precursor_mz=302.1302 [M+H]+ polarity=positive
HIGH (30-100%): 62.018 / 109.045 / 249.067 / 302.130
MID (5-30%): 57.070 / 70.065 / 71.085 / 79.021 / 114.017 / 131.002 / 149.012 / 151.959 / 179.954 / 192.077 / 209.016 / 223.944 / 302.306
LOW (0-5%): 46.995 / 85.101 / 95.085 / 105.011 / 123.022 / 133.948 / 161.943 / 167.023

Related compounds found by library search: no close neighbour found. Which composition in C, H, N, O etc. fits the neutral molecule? C16H16FN3O2. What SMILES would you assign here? O=C(c1ccc(=O)n(Cc2cccc(F)c2)n1)N1CCCC1. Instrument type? Orbitrap ID-X. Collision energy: NCE 30.
